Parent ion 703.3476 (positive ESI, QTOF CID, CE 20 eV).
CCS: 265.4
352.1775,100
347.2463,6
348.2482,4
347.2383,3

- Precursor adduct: [2M+H]+
- Suggest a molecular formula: C19H21N5O2
- Parent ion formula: C38H43N10O4+
